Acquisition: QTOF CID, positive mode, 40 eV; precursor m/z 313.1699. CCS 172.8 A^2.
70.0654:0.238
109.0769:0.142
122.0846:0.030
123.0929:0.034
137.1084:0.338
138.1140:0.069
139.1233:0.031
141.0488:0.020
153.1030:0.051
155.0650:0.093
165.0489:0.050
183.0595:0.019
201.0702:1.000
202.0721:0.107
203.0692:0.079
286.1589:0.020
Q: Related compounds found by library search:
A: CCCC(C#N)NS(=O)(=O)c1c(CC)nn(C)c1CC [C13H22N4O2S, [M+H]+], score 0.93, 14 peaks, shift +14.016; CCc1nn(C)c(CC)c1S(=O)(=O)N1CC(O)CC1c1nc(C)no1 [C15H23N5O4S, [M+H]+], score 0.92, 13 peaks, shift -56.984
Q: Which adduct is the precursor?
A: [M+H]+
Q: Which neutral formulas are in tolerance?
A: C12H18F2N8 (+1.2 ppm), C14H24N4O2S (+2.0 ppm), C11H22F2N4O4 (+5.5 ppm); 29 CHNOPSFCl formulas within 10 ppm
Q: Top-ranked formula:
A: C14H24N4O2S
Q: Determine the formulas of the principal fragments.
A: 201.0702 C8H13N2O2S+; 137.1084 C8H13N2+; 109.0769 C6H9N2+
Q: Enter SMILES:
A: CCc1nn(C)c(CC)c1S(=O)(=O)NC(C#N)C(C)(C)C
